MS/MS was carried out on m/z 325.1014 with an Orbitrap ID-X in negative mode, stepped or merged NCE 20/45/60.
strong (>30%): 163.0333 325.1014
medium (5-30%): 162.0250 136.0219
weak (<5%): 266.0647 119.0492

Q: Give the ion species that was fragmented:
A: [M-H]-
Q: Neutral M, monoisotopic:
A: 326.1089
Q: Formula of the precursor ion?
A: C18H17N2O2S-
Q: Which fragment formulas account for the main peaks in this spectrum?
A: 163.0333 C8H7N2S-, 162.0250 C8H6N2S-, 136.0219 C7H6NS-
Q: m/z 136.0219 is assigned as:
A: C7H6NS-
Q: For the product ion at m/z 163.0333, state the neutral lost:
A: C10H10O2
Q: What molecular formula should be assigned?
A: C18H18N2O2S
Q: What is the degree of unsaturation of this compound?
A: 11
Q: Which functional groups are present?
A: amide; methoxy; benzene ring; thiazole
Q: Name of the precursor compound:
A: 3-(4-methoxyphenyl)-N-(6-methyl-1,3-benzothiazol-2-yl)propanamide
Q: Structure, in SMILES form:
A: COc1ccc(CCC(=O)Nc2nc3ccc(C)cc3s2)cc1
